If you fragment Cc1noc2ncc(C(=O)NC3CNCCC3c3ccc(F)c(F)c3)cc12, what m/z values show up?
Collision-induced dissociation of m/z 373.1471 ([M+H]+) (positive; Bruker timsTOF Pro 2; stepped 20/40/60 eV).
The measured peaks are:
strong (>30%): 161.0351 [C8H5N2O2+] 373.1481 [C19H19F2N4O2+]
medium (5-30%): 106.0289 [C6H4NO+] 127.0360 [C7H5F2+] 133.0403 134.0241 196.0937 [C11H12F2N+] 356.1211 [C19H16F2N3O2+]
weak (<5%): 66.0343 [C4H4N+] 78.0340 [C5H4N+] 105.0456 153.0512 [C9H7F2+] 167.0672 [C10H9F2+] 329.1111 [C18H15F2N2O2+]
CCS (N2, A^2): 189.3
